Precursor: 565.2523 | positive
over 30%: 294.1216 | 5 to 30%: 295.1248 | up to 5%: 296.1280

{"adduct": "[2M+Na]+", "formula": "C15H17N3O2", "instrument": "Bruker timsTOF Pro 2", "collision_energy": "stepped 20/40/60 eV", "ccs": "234.9"}
